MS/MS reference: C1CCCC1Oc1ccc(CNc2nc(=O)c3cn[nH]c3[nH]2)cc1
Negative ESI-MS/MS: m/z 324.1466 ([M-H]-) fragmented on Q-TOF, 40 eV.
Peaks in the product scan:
strong (>30%): 254.0686 [C12H8N5O2-]
medium (5-30%): 106.0295 108.0211 120.0459 [C7H6NO-] 133.0162 [C5HN4O-] 134.0246 145.0421 149.0349 215.1194 324.1474 [C17H18N5O2-]
weak (<5%): 162.0424 [C6H4N5O-] 239.0566 [C12H7N4O2-]
Ion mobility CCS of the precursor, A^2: 190.8
